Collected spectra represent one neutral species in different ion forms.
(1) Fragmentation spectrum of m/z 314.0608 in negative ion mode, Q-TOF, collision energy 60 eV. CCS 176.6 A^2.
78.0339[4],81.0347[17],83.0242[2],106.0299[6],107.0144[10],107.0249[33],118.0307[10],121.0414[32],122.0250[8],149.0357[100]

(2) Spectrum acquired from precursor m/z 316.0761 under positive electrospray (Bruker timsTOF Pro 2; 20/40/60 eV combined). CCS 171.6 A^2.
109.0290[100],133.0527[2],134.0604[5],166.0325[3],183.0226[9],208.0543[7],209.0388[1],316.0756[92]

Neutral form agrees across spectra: 315.0681 from 314.0608 as [M-H]-, 315.0688 from 316.0761 as [M+H]+.
formula	C15H13N3O3S
fragments	from the [M-H]- precursor, 122.0250 C6H4NO2-; 107.0144 C6H3O2-; 106.0299 C6H4NO-; 81.0347 C5H5O-; 78.0339 C5H4N-
smiles	COc1ccc(-c2nsc(NC(=O)c3ccoc3C)n2)cc1
